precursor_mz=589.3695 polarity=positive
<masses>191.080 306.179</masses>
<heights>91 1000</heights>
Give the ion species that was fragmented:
[2M+Na]+
Which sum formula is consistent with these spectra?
C14H25N3O3
Precursor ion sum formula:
C28H50N6NaO6+
Peak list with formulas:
306.179 C14H25N3NaO3+; 191.080 C8H12N2NaO2+
Top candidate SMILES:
CC1CN(C(=O)NCC(=O)N2CCCCC2)CC(C)O1
State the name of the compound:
2,6-dimethyl-N-[2-oxo-2-(piperidin-1-yl)ethyl]morpholine-4-carboxamide
Instrument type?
Bruker timsTOF Pro 2
Which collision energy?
stepped 20/40/60 eV
Collision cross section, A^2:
249.8
